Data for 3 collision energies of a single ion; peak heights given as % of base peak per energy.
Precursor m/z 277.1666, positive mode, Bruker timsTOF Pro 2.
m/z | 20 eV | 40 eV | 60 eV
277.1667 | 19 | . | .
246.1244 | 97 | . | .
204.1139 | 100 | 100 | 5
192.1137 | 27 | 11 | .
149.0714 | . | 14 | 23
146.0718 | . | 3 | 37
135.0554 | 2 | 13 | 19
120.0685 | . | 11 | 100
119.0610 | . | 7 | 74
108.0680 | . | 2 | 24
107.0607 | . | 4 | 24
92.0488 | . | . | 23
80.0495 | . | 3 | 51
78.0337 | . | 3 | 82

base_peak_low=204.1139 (C11H14N3O+); base_peak_high=120.0685 (C7H8N2+)
Q: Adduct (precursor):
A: [M+H]+
Q: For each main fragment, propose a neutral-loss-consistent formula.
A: 246.1244 C13H16N3O2+; 204.1139 C11H14N3O+; 192.1137 C10H14N3O+; 149.0714 C8H9N2O+; 146.0718 C8H8N3+; 135.0554 C7H7N2O+; 120.0685 C7H8N2+; 119.0610 C7H7N2+
Q: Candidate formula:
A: C14H20N4O2
Q: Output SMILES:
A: C=CCNC(=O)c1ccc(N(C)CCC(=O)NC)nc1
